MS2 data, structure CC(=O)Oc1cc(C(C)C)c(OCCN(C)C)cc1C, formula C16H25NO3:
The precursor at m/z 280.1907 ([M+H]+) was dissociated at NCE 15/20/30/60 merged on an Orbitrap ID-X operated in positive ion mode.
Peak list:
42.034 6 C2H4N+
44.049 24 C2H6N+
45.057 4 C2H7N+
56.049 2 C3H6N+
57.057 4 C3H7N+
70.065 12 C4H8N+
72.080 100 C4H10N+
280.191 93 C16H26NO3+
